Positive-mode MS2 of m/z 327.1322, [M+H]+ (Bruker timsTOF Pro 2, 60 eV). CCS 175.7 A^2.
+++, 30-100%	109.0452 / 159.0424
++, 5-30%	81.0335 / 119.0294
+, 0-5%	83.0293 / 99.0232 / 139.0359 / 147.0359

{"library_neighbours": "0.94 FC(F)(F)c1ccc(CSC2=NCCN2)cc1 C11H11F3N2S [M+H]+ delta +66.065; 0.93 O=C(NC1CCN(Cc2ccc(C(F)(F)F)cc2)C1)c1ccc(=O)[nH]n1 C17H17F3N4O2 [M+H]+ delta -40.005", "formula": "C16H17F3N2O2", "precursor_ion": "C16H18F3N2O2+", "rdbe": "8", "smiles": "CN(CC(=O)NCc1ccco1)Cc1ccc(C(F)(F)F)cc1", "name": "N-[(furan-2-yl)methyl]-2-[methyl({[4-(trifluoromethyl)phenyl]methyl})amino]acetamide"}
